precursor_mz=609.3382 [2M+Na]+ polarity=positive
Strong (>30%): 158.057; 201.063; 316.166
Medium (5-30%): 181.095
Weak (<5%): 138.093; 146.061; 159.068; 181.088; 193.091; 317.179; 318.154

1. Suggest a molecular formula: C15H23N3O3
2. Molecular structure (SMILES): COCCN(C(=O)NCc1c(C)cc(C)[nH]c1=O)C1CC1
3. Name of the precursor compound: 3-cyclopropyl-1-[(4,6-dimethyl-2-oxo-1,2-dihydropyridin-3-yl)methyl]-3-(2-methoxyethyl)urea
4. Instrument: Bruker timsTOF Pro 2
5. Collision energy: 60 eV
6. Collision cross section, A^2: 245.9
